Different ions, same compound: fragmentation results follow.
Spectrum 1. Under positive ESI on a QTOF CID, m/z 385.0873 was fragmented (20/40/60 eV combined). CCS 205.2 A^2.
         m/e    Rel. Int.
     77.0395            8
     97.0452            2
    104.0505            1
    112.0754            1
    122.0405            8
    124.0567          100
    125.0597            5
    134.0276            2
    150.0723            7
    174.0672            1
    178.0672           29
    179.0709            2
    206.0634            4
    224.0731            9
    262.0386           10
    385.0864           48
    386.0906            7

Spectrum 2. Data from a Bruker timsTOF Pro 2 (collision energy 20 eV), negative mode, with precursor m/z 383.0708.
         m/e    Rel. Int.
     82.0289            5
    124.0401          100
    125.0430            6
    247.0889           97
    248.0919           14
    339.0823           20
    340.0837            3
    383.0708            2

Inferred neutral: 384.0800 from 385.0873 as [M+H]+; 384.0781 from 383.0708 as [M-H]-
- Composition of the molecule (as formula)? C16H17FN2O6S
- Top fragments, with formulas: from the [M-H]- precursor, 339.0823 C15H16FN2O4S-, 247.0889 C13H12FN2O2-, 124.0401 C6H6NO2-, 82.0289 C4H4NO-
- Suggested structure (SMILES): O=C(O)C1CS(=O)(=O)CCN1C(=O)C1CC(=O)N(c2ccccc2F)C1
